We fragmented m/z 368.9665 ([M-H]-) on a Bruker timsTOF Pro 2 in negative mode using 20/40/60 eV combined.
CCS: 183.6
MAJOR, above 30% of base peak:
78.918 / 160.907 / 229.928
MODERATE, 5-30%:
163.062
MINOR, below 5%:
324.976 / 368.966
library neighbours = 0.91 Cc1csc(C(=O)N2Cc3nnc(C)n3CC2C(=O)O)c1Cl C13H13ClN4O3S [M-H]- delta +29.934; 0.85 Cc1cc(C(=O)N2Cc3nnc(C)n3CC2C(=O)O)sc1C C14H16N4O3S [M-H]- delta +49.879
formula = C12H11BrN4O3S
fragments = 229.928 C7H5BrNOS-; 160.907 C4H2BrS-; 78.918 Br-
groups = carboxylic acid; amide; thiophene; aryl bromide
name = 7-(3-bromothiophene-2-carbonyl)-3-methyl-5H,6H,7H,8H-[1,2,4]triazolo[4,3-a]pyrazine-6-carboxylic acid
smiles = Cc1nnc2n1CC(C(=O)O)N(C(=O)c1sccc1Br)C2
